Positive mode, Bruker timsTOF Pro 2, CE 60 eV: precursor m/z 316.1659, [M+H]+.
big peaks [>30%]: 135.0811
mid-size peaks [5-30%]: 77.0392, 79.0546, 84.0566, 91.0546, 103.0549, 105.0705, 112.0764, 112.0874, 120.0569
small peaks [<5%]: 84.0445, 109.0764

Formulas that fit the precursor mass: C17H21N3O3 (+1.1 ppm), C10H27ClN5O2P (-1.5 ppm), C15H23F2N3S (+1.7 ppm), C11H23F2N3O5 (-6.2 ppm), C17H24ClF2N (+6.6 ppm); 34 CHNOPSFCl formulas within 10 ppm. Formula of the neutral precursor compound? C17H21N3O3. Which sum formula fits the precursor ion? C17H22N3O3+. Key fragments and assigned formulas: 135.0811 C9H11O+, 120.0569 C6H6N3+, 112.0764 C6H10NO+, 105.0705 C8H9+, 103.0549 C8H7+, 91.0546 C7H7+, 79.0546 C6H7+, 77.0392 C6H5+. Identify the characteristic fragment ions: 91.0546 = benzyl/tropylium, 77.0392 = phenyl. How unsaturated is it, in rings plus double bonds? 9. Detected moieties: lactam, methoxy, benzene ring. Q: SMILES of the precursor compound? CCN1CC(c2noc(Cc3ccc(OC)cc3C)n2)CC1=O.
